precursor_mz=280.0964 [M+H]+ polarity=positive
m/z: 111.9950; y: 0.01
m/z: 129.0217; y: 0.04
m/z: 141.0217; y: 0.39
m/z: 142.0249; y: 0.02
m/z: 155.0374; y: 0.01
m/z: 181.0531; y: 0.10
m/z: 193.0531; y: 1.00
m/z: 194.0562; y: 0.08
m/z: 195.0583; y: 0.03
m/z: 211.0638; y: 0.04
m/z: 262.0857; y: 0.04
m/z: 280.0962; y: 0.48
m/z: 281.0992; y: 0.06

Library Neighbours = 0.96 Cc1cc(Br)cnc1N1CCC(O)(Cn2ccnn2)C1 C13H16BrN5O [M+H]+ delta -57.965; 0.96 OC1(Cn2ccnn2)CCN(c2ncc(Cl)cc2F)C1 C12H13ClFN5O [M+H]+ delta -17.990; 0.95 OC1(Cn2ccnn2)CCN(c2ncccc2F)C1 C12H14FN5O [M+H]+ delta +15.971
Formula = C12H14ClN5O
Fragments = 262.0857 C12H13ClN5+; 211.0638 C10H12ClN2O+; 193.0531 C10H10ClN2+; 181.0531 C9H10ClN2+; 141.0217 C6H6ClN2+
Neutral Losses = H2O (water) to 262.0857
Groups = alcohol; pyridine; pyrrolidine; aryl chloride
Smiles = OC1(Cn2ccnn2)CCN(c2ncccc2Cl)C1
Instrument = Bruker timsTOF Pro 2
Collision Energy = 20 eV
Ccs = 154.8
